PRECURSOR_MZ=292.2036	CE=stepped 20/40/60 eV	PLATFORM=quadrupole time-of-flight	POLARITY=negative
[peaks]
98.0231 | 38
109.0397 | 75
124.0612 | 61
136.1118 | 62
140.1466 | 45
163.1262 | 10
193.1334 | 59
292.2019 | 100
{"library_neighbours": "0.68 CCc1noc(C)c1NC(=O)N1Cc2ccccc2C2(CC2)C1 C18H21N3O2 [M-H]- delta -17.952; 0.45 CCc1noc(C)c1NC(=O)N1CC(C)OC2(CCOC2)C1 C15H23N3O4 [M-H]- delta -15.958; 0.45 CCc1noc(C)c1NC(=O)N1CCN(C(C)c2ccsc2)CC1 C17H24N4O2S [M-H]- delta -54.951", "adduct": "[M-H]-", "candidate_formulas": "C16H27N3O2 (+1.9 ppm), C13H28FN3O3 (-2.0 ppm), C11H28ClN7 (+4.8 ppm); 8 CHNOPSFCl formulas within 10 ppm", "formula": "C16H27N3O2", "fragments": "136.1118 C9H14N-, 109.0397 C5H5N2O-", "groups": "urea", "smiles": "CCc1noc(C)c1NC(=O)N(C)C(C)C1CCCCC1"}
